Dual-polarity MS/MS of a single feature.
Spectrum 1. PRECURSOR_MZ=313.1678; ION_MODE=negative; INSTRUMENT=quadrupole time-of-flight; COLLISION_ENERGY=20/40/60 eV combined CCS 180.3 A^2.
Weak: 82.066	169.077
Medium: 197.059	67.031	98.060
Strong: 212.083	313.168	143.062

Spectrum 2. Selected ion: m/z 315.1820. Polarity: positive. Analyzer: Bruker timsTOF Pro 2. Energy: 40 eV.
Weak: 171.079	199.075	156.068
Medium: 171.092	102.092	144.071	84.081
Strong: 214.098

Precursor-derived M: 314.1751 from 313.1678 as [M-H]-; 314.1747 from 315.1820 as [M+H]+.
Formula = C17H22N4O2
Fragments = from the [M+H]+ precursor, 214.098 C12H12N3O+; 171.092 C11H11N2+; 102.092 C5H12NO+; 84.081 C5H10N+
Smiles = CC(NC(=O)N1CCCC1CO)c1cccc(-n2ccnc2)c1
